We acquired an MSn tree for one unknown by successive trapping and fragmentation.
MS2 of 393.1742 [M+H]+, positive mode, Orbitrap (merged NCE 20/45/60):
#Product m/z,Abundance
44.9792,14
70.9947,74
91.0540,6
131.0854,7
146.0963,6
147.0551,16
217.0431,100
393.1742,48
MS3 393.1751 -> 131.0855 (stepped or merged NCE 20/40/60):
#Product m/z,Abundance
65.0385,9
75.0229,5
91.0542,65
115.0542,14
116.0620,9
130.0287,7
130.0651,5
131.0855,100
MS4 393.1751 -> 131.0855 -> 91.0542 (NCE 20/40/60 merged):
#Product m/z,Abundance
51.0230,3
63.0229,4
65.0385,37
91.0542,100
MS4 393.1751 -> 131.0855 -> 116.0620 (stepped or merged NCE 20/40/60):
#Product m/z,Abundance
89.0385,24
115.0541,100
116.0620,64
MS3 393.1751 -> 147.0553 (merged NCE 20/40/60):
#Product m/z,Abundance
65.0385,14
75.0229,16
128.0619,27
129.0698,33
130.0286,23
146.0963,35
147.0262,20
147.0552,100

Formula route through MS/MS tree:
C22H25N4OS+ -(C12H14N4OS)-> C10H11+ -(C3H4)-> C7H7+
C22H25N4OS+ -(C12H14N4OS)-> C10H11+ -(CH3)-> C9H8+
1. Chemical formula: C22H24N4OS
2. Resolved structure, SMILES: NCC1CN(Cc2csc(-c3ccc(C(N)=O)cc3)n2)CC1c1ccccc1
